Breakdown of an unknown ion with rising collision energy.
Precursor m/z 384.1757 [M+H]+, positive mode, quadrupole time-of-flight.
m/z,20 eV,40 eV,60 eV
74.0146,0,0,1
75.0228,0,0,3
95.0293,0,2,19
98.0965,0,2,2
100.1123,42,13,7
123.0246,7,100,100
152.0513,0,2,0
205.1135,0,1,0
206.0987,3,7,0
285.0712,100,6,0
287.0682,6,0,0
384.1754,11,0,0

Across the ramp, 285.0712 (C12H14FN2O3S+) is the base peak at the low end and 123.0246 (C7H4FO+) at the high end.
1. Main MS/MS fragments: 285.0712 C12H14FN2O3S+, 123.0246 C7H4FO+, 100.1123 C6H14N+, 95.0293 C6H4F+
2. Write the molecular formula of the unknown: C18H26FN3O3S
3. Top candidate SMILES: CC1CCCCN1S(=O)(=O)NC1CCN(C(=O)c2ccccc2F)CC1
4. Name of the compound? N-[1-(2-fluorobenzoyl)piperidin-4-yl]-2-methylpiperidine-1-sulfonamide
